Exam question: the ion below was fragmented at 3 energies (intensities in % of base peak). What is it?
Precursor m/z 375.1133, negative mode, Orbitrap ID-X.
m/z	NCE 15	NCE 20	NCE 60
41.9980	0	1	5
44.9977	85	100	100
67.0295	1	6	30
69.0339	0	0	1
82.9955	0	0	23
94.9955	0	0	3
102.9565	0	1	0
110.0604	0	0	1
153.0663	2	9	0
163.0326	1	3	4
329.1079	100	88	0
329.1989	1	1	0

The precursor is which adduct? [M+HCOO]-. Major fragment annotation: 329.1079 C16H17N4O2S-; 82.9955 C4H3S-; 67.0295 C3H3N2-. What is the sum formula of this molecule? C16H18N4O2S. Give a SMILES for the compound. Cc1noc(C)c1CC(=O)NCC(c1cccs1)n1cccn1.
